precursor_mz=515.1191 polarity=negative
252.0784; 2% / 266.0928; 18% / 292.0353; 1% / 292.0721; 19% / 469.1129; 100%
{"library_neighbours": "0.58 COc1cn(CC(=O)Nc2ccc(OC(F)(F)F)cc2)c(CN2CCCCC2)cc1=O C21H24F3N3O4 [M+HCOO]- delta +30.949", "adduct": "[M+HCOO]-", "neutral_mass": "470.1202", "formula": "C23H17F3N4O4", "rdbe": "16", "smiles": "O=C(Cn1c(=O)n(Cc2ccccc2)c(=O)c2ncccc21)Nc1ccc(OC(F)(F)F)cc1", "instrument": "Orbitrap ID-X", "collision_energy": "20% (normalized)"}
